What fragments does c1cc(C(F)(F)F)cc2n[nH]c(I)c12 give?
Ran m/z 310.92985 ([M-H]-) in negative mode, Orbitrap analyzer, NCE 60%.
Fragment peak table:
>30%: 126.90396 [I-]; 183.01612 [C8H2F3N2-] | 5-30%: 163.01007 [C8HF2N2-] | <5%: 115.02924 [C7H3N2-]
